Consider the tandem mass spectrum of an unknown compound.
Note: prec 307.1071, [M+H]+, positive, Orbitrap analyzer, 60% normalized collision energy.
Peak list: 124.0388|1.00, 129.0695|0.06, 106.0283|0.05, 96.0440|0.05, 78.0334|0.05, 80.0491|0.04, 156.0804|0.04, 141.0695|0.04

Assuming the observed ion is [M+H]+, M is 307.1071 - 1.0073 = 306.0998 Da.
Filtering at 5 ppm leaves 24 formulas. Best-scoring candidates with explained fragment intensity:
C8H12F2N8O3 -0.7 ppm, 100%
C12H15N6O2P +1.3 ppm, 100%
C18H14N2O3 -2.0 ppm, 100%
C9H16FN6O3P -2.4 ppm, 100%
C11H11FN8O2 +3.0 ppm, 100%
Equal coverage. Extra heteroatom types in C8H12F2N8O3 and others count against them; C18H14N2O3 stands (-2.0 ppm, RDBE 13).
Major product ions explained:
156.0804 C11H10N+, loss of C7H5NO3
129.0695 C10H9+, loss of C8H6N2O3
124.0388 C6H6NO2+, loss of C12H9NO
106.0283 C6H4NO+, loss of C12H11NO2
96.0440 C5H6NO+, loss of C13H9NO2
80.0491 C5H6N+, loss of C13H9NO3
78.0334 C5H4N+, loss of C13H11NO3
Structural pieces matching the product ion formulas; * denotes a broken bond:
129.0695 *c1ccc2ccccc2c1
124.0388 *OC(=O)c1cccnc1
106.0283 *C(=O)c1cccnc1
80.0491 *c1cccnc1
The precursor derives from 2-(naphthalen-2-ylamino)-2-oxoethyl pyridine-3-carboxylate (C18H14N2O3), SMILES O=C(COC(=O)c1cccnc1)Nc1ccc2ccccc2c1.
